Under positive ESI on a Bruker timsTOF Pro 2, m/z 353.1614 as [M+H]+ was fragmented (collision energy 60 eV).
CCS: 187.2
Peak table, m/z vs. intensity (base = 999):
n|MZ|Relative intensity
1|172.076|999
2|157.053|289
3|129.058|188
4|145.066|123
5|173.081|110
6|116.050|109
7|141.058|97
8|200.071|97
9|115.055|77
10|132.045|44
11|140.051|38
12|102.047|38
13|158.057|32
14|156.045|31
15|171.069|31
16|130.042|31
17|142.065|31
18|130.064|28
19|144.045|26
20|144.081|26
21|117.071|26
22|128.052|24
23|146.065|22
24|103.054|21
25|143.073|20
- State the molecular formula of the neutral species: C19H20N4O3
- Translate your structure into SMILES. COc1ccc2cc(C(=O)NC3CC(O)C3n3cccn3)c(C)nc2c1
